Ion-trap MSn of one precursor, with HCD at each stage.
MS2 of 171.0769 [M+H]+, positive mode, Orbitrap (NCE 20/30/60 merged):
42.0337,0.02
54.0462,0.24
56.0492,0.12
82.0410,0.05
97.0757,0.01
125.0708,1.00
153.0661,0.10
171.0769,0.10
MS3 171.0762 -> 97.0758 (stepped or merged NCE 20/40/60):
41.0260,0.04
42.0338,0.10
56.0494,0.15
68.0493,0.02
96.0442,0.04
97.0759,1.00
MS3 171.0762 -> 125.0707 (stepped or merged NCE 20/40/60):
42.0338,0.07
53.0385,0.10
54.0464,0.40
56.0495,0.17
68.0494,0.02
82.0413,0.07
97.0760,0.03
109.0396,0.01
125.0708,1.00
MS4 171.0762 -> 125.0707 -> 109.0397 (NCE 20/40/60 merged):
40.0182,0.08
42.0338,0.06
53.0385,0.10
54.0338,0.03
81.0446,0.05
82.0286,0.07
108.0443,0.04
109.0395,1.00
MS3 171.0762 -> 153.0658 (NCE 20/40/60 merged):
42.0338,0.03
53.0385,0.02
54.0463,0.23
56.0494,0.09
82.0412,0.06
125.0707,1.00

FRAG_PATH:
C7H11N2O3+ -(C2H2O3)-> C5H9N2+
C7H11N2O3+ -(CH2O2)-> C6H9N2O+ -(CH4)-> C5H5N2O+
C7H11N2O3+ -(H2O)-> C7H9N2O2+
FORMULA	C7H10N2O3
SMILES	CC1=NN(C)C(=O)C1CC(=O)O
